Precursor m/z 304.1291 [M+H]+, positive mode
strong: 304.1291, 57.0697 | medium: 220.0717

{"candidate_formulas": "C15H17N3O4 (-0.3 ppm), C13H19F2N3OS (+0.4 ppm), C8H23ClN5O3P (-2.9 ppm), C8H14F5N7 (-4.2 ppm); 16 CHNOPSFCl formulas within 5 ppm", "formula": "C15H17N3O4", "fragments": "220.0717 C10H10N3O3+; 57.0697 C4H9+", "groups": "amide; benzene ring", "smiles": "CC(C)(C)C(=O)Nc1nnc(-c2ccc3c(c2)OCCO3)o1", "instrument": "Orbitrap ID-X", "collision_energy": "NCE 20"}
